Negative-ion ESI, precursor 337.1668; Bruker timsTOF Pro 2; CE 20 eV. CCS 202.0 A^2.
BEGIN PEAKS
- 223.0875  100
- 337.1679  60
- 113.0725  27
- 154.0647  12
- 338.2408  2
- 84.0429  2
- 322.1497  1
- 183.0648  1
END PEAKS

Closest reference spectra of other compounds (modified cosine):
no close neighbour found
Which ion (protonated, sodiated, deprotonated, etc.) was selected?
[M-H]-
From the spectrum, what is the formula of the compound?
C19H22N4O2
Composition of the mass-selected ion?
C19H21N4O2-
Major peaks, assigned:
223.0875 C14H11N2O-, 154.0647 C11H8N-, 113.0725 C5H9N2O-
Unsaturation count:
11
What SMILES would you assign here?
c1cc(C(C)NC(=O)N2CCNC(=O)C2C)ccc1-c1ccncc1
